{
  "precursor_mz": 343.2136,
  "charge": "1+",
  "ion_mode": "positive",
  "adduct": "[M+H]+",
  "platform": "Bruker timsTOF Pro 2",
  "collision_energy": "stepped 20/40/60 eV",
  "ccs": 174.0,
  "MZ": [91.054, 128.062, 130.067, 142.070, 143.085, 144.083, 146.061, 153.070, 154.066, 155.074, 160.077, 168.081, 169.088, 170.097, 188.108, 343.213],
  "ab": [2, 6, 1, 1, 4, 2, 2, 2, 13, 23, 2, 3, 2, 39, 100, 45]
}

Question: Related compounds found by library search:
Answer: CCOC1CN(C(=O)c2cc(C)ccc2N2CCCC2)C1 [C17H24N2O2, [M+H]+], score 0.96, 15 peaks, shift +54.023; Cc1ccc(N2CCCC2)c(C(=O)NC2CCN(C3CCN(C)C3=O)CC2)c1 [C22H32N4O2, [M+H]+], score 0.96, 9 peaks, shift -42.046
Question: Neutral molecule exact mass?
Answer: 342.2056
Question: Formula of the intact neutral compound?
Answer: C19H26N4O2
Question: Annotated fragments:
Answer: 188.108 C12H14NO+; 170.097 C12H12N+; 155.074 C11H9N+
Question: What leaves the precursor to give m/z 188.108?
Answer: C7H13N3O
Question: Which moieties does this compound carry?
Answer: amide; aniline nitrogen; urea; benzene ring; piperidine; pyrrolidine
Question: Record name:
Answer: (3aR,7aS)-1-methyl-5-[5-methyl-2-(pyrrolidin-1-yl)benzoyl]-octahydro-1H-imidazo[4,5-c]pyridin-2-one
Question: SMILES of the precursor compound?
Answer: Cc1ccc(N2CCCC2)c(C(=O)N2CCC3C(C2)NC(=O)N3C)c1
